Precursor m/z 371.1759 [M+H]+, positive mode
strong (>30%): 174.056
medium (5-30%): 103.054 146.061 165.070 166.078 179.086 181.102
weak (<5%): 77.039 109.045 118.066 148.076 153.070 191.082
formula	C24H22N2O2
groups	amide, lactam, benzene ring
smiles	O=C1CCc2cc(C(=O)NCC(c3ccccc3)c3ccccc3)ccc2N1
instrument	Bruker timsTOF Pro 2
collision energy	40 eV
ccs	197.5
